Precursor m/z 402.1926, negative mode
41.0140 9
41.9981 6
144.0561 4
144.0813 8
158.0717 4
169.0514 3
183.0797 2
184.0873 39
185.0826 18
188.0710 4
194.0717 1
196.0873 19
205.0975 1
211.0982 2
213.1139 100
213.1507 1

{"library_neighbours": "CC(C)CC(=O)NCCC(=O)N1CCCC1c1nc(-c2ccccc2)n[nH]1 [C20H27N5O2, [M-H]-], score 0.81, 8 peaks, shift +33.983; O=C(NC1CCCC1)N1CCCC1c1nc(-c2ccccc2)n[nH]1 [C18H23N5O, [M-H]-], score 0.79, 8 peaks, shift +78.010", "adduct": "[M-H]-", "neutral_mass": "403.2008", "formula": "C23H25N5O2", "fragments": "213.1139 C12H13N4-; 196.0873 C12H10N3-; 188.0710 C11H10NO2-; 185.0826 C10H9N4-; 184.0873 C11H10N3-; 144.0813 C10H10N-; 41.9981 CNO-; 41.0140 CHN2-", "groups": "amide; benzene ring; pyrrolidine", "smiles": "Cc1cc(C)cc(C(=O)NCC(=O)N2CCCC2c2nc(-c3ccccc3)n[nH]2)c1", "instrument": "Orbitrap ID-X", "collision_energy": "NCE 60"}
